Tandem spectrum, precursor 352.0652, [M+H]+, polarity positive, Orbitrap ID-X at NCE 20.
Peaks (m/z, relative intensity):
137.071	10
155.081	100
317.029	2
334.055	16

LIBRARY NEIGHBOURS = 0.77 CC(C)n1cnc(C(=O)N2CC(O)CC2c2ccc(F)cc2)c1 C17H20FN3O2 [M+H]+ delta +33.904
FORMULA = C15H18BrN3O2
FRAGMENTS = 334.055 C15H17BrN3O+; 137.071 C7H9N2O+
NEUTRAL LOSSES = H2O (water) to 334.055
GROUPS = amide, alcohol, benzene ring, pyrazole, aryl bromide
SMILES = CCCc1cc(C(=O)NCC(O)c2cccc(Br)c2)n[nH]1
